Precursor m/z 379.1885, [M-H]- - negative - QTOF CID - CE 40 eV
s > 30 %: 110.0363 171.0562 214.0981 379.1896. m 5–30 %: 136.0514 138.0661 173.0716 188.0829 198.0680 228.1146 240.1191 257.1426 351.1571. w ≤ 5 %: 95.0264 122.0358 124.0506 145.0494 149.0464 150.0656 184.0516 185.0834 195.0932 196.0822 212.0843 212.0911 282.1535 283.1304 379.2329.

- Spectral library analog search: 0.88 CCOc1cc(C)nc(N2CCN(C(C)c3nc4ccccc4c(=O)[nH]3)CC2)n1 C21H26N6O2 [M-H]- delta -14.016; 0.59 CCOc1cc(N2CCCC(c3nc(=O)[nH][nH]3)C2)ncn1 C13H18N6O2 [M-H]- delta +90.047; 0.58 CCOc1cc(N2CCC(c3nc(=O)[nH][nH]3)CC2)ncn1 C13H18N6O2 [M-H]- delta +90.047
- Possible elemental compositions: C20H24N6O2 (-0.8 ppm), C12H28N8O4S (+0.9 ppm), C18H29N4O3P (-5.1 ppm), C13H29N6O5P (+5.4 ppm); 63 CHNOPSFCl formulas within 10 ppm
- Formula: C20H24N6O2
- Give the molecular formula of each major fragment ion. 214.0981 C12H12N3O-, 171.0562 C10H7N2O-, 138.0661 C6H8N3O-, 136.0514 C6H6N3O-, 110.0363 C4H4N3O-
- Identify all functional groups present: tertiary amine, benzene ring, piperazine, pyrimidine
- Any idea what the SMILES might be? CCOc1ccnc(N2CCN(C(C)c3nc4ccccc4c(=O)[nH]3)CC2)n1
